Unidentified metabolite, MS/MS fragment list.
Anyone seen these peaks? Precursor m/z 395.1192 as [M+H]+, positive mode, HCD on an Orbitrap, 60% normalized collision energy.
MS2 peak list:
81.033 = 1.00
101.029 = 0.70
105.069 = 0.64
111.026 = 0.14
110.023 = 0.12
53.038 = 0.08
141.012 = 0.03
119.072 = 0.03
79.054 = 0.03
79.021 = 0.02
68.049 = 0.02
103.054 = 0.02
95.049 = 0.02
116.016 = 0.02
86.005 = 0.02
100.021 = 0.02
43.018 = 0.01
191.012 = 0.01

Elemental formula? C17H22N4O3S2
What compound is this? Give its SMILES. Cn1cc(C(=O)NCCc2ccccc2)c(S(=O)(=O)N2CCSCC2)n1
Compound: 1-METHYL-N-(2-PHENYLETHYL)-3-(THIOMORPHOLINE-4-SULFONYL)-1H-PYRAZOLE-4-CARBOXAMIDE
